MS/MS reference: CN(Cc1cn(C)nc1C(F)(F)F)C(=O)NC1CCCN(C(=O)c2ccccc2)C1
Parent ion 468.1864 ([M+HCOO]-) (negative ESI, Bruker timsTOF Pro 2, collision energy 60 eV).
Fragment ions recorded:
106.0041 -> 2, 109.0210 -> 8, 149.0337 -> 100, 190.0588 -> 4
CCS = 203.6
